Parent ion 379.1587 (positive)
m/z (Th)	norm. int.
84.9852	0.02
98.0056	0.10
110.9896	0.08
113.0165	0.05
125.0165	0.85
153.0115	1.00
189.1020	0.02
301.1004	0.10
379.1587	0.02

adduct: [M+H]+
neutral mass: 378.1514
formula: C21H22N4OS
groups: amide; nitrile; thioether; benzene ring; pyrimidine
smiles: N#Cc1c2c(c3c(c1NC(=O)CSc1ncccn1)CCCC3)CCCC2
instrument: Orbitrap ID-X
collision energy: NCE 20/30/60 merged
